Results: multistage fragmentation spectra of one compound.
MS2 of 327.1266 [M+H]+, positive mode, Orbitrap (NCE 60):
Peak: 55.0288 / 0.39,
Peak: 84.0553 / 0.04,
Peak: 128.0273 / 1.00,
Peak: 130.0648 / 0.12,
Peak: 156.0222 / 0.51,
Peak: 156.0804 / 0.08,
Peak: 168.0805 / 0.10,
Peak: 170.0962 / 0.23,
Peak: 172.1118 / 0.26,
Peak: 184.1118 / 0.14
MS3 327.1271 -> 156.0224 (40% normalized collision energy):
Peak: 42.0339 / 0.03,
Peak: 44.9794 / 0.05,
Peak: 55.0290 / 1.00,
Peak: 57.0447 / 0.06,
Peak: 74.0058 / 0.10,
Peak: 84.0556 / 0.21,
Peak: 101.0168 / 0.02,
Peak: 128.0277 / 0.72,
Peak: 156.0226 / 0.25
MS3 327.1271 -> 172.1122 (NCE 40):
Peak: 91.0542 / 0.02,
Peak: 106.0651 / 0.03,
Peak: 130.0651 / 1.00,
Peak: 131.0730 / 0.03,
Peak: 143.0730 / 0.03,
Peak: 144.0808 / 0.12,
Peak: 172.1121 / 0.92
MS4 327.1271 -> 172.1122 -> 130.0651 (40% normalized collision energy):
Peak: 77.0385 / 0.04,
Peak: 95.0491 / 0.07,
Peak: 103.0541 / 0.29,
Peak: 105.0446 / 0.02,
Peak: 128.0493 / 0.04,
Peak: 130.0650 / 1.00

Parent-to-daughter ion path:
C17H19N4OS+ -(C12H13N)-> C5H6N3OS+
C17H19N4OS+ -(C5H5N3OS)-> C12H14N+ -(C3H6)-> C9H8N+
- Formula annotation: C17H18N4OS
- What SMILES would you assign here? Cn1cnnc1SCC(=O)n1c2c(c3ccccc31)CCCC2
- What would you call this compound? 9-{[(4-methyl-4H-1,2,4-triazol-3-yl)sulfanyl]acetyl}-2,3,4,9-tetrahydro-1H-carbazole
